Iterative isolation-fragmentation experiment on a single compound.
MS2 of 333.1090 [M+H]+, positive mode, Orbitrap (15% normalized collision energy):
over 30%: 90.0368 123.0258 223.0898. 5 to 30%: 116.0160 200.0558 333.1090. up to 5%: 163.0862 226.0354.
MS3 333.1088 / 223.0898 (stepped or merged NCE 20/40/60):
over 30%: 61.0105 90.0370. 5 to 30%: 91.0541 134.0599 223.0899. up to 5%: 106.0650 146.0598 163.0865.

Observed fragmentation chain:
C17H21N2OS2+, minus C6H6S gives C11H15N2OS+
formula: C17H20N2OS2
smiles: Cc1ccccc1NC(=O)N1CCSC(c2cccs2)CC1
